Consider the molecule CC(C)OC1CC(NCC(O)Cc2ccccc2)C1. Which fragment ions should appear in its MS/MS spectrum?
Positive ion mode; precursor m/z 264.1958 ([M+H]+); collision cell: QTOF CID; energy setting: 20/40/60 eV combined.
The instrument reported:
71.050 / 3 C4H7O+; 91.055 / 48 C7H7+; 115.055 / 5 C9H7+; 117.071 / 19 C9H9+; 152.108 / 2 C9H14NO+; 186.129 / 3 C13H16N+; 204.139 / 35 C13H18NO+; 222.150 / 2 C13H20NO2+; 246.186 / 5 C16H24NO+; 264.197 / 100 C16H26NO2+
